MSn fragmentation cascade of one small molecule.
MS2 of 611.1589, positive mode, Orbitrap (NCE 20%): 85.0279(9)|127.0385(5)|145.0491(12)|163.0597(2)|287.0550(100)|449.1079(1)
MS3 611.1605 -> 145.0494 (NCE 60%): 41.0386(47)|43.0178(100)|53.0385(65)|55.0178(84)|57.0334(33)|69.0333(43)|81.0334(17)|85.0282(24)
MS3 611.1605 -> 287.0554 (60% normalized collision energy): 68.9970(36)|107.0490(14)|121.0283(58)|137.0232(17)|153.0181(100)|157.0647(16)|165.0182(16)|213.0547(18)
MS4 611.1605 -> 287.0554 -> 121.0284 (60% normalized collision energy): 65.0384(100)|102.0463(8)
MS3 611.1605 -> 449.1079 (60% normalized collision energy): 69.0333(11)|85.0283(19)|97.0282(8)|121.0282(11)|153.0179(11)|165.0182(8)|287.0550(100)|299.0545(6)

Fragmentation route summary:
C27H31O16+ -(C21H22O12)-> C6H9O4+
C27H31O16+ -(C12H20O10)-> C15H11O6+
C27H31O16+ -(C6H10O5)-> C21H21O11+
Adduct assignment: [M+H]+. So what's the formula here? C27H30O16. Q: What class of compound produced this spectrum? Flavonoids. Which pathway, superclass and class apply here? Shikimates and Phenylpropanoids > Flavonoids. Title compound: Kaempferol 3-O-gentiobioside. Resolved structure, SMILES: O=c1c(OC2OC(COC3OC(CO)C(O)C(O)C3O)C(O)C(O)C2O)c(-c2ccc(O)cc2)oc2cc(O)cc(O)c12.
